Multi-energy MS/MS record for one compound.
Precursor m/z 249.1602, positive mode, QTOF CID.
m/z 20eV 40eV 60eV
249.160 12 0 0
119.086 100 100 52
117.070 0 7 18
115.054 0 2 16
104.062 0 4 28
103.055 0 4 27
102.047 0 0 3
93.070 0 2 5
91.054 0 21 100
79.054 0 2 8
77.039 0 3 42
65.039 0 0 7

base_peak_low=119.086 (C9H11+); base_peak_high=91.054 (C7H7+)
{"adduct": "[M+H]+", "formula": "C14H20N2O2", "smiles": "Cc1cccc(C)c1CN1CCOC(C(N)=O)C1"}
